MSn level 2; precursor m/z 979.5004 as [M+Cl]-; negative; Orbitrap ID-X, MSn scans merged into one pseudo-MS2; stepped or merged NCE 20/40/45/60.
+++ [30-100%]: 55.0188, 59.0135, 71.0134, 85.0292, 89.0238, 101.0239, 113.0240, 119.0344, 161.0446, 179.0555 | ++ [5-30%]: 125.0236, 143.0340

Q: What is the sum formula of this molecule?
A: C48H80O18
Q: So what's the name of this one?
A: Nepasaikosaponin k
Q: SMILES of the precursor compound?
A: CC1OC(OC2C(COC3OC(CO)C(O)C(O)C3O)OC(OC3CCC4(C)C(CCC5(C)C4CC=C4C6CC(C)(C)CCC6(CO)C(O)CC45C)C3(C)CO)C(O)C2O)C(O)C(O)C1O
